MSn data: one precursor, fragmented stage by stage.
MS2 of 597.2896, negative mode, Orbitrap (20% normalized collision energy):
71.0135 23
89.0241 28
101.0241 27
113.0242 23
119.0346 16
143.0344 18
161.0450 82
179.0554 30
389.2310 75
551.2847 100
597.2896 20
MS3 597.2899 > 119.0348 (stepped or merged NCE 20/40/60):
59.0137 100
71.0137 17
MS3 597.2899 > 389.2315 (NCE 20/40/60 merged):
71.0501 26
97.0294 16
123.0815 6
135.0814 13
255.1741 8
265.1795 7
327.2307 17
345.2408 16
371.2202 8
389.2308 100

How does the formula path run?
C30H45O12- -(C26H38O8)-> C4H7O4-
C30H45O12- -(C7H12O7)-> C23H33O5-
1. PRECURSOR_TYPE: [M+HCOO]-
2. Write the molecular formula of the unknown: C29H44O10
3. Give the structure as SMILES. CC12CCC(OC3OC(CO)C(O)C(O)C3O)CC1(O)CCC1C2CCC2(C)C(C3=CC(=O)OC3)CCC12O
4. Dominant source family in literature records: Apocynaceae
